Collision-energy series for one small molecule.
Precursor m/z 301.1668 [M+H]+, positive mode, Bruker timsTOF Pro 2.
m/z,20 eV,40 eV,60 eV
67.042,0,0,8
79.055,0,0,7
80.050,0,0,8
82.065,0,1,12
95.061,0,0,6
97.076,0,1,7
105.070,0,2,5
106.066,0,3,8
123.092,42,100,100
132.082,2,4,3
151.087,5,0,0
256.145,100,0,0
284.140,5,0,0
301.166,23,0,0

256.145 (C15H18N3O+) rules the low-energy spectrum, and 123.092 (C7H11N2+) rules the high-energy one.
fragments	256.145 C15H18N3O+, 123.092 C7H11N2+
formula	C16H20N4O2
smiles	Cc1cc(C)n(C(C)C(=O)NC(C(N)=O)c2ccccc2)n1
